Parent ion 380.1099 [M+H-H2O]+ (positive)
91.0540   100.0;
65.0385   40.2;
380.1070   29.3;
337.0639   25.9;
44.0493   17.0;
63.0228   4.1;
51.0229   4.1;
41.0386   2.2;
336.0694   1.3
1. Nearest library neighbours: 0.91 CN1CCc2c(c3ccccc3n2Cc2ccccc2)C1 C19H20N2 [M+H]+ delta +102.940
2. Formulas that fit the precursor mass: C17H23N3O4S2 (+0.5 ppm), C16H19N3O9 (+2.7 ppm), C16H19F4NO6 (-4.2 ppm); 83 CHNOPSFCl formulas within 5 ppm
3. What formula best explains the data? C17H23N3O4S2
4. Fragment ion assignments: 91.0540 C7H7+, 44.0493 C2H6N+
5. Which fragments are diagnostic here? 91.0540 = benzyl/tropylium
6. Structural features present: amide; sulfone; benzene ring
7. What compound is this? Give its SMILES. CCS(=O)(=O)c1nnc(NC(=O)C(C)Oc2cc(C)ccc2C(C)C)s1
8. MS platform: Orbitrap ID-X, MSn scans merged into one pseudo-MS2
9. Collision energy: merged NCE 20/30/40/60
